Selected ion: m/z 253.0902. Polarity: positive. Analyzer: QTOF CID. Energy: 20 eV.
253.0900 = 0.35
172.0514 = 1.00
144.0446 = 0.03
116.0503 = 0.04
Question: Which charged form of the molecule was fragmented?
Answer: [M+H]+
Question: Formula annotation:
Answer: C11H10F2N4O
Question: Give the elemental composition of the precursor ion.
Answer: C11H11F2N4O+
Question: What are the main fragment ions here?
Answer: 172.0514 C9H6N3O+
Question: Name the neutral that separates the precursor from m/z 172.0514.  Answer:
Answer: C2H5F2N
Question: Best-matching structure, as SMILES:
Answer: O=C(NCC(F)F)c1cc(-c2ccncc2)[nH]n1
Question: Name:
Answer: N-(2,2-difluoroethyl)-5-(pyridin-4-yl)-1H-pyrazole-3-carboxamide
